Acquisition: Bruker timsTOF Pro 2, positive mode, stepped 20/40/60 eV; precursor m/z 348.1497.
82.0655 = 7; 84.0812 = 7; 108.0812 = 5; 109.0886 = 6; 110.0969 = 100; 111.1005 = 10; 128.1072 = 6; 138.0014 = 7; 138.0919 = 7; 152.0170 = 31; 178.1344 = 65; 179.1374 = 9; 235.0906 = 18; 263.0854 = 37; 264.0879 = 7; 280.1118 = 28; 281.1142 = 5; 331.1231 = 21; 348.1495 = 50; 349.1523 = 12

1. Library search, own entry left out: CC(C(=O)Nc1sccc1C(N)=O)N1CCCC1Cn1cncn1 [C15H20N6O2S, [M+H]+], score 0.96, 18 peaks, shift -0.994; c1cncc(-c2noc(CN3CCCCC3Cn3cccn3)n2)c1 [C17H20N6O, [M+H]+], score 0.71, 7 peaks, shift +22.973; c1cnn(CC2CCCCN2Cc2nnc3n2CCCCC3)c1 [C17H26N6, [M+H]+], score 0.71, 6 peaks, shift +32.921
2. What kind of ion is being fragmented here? [M+H]+
3. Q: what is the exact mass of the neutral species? 347.1416
4. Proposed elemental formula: C16H21N5O2S
5. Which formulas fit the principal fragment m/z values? 331.1231 C16H19N4O2S+, 280.1118 C13H18N3O2S+, 263.0854 C13H15N2O2S+, 235.0906 C12H15N2OS+, 178.1344 C10H16N3+, 152.0170 C7H6NOS+, 110.0969 C7H12N+, 82.0655 C5H8N+
6. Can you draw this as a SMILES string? C(C)(C(=O)Nc1sccc1C(N)=O)N1CCCC1Cn1cccn1
7. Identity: 2-(2-{2-[(1H-pyrazol-1-yl)methyl]pyrrolidin-1-yl}propanamido)thiophene-3-carboxamide
